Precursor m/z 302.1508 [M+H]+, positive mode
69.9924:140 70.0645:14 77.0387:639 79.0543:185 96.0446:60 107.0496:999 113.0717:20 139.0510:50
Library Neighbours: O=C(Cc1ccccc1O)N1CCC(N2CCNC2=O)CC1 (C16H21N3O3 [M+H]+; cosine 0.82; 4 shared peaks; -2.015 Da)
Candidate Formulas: C9H19N9OS (+0.7 ppm), C13H20FN3O4 (-0.9 ppm), C8H21ClFN7O2 (+2.0 ppm), C16H19N3O3 (+2.9 ppm); 30 CHNOPSFCl formulas within 10 ppm
Formula: C16H19N3O3
Fragments: 107.0496 C7H7O+; 79.0543 C6H7+; 77.0387 C6H5+
Smiles: Cc1nc(NC(=O)N(Cc2cccc(O)c2)C2CC2)oc1C
Instrument: Bruker timsTOF Pro 2
Collision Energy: 60 eV
Ccs: 175.0
